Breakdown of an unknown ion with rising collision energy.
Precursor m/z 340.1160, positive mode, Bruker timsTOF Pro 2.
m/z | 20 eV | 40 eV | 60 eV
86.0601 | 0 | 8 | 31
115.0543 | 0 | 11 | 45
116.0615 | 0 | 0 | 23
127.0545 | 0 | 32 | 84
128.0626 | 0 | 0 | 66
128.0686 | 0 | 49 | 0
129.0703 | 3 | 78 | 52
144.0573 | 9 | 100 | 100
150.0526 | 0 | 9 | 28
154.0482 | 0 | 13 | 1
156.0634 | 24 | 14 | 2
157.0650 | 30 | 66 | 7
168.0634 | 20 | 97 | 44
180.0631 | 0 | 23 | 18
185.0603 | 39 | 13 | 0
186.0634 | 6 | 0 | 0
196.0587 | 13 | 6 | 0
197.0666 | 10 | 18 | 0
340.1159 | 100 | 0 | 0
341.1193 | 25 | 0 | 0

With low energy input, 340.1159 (C17H17F3NO3+) is the prominent product ion; with high energy input, 144.0573 (C10H8O+) is.
Question: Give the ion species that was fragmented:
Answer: [M+H]+
Question: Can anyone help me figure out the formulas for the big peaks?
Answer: 197.0666 C7H10F3NO2+; 196.0587 C7H9F3NO2+; 180.0631 C7H9F3NO+; 168.0634 C6H9F3NO+; 157.0650 C11H9O+; 156.0634 C5H9F3NO+; 154.0482 C5H7F3NO+; 150.0526 C6H7F3N+
Question: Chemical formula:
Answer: C17H16F3NO3
Question: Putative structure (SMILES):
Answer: C1(O)(C(F)(F)F)CCN(C(=O)COc2ccc3ccccc3c2)C1
